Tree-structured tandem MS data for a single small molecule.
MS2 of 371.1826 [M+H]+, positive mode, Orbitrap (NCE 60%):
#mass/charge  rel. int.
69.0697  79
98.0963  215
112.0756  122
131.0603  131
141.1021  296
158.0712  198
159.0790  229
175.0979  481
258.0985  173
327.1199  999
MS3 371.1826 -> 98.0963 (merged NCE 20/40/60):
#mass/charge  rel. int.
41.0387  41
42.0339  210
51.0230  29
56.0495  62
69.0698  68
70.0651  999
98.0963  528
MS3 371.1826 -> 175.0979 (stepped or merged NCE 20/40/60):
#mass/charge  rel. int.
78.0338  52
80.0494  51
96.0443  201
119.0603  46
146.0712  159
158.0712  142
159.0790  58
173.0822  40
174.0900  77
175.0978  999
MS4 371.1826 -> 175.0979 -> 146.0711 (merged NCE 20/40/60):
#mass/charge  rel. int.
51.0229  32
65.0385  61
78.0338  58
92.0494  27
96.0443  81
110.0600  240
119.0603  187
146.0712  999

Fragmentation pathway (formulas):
C18H23N6O3+ -(C12H11N5O3)-> C6H12N+
C18H23N6O3+ -(C9H12N2O3)-> C9H11N4+ -(CH3N)-> C8H8N3+
Question: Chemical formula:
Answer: C18H22N6O3
Question: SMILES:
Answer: CCC1(CC)NC(=O)N(CC(=O)NCc2ccnc(-n3ccnc3)c2)C1=O
